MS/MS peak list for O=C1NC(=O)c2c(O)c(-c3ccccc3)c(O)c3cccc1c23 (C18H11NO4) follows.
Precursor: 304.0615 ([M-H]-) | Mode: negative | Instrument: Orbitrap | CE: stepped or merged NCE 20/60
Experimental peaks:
above 30% of base peak: m/z 304.0614 [C18H10NO4-]
5-30%: m/z 260.0715 [C17H10NO2-], 214.0659 [C16H8N-], 216.0816 [C16H10N-], 242.0609 [C17H8NO-]
below 5%: m/z 41.9982 [CNO-], 258.0558 [C17H8NO2-], 117.0344
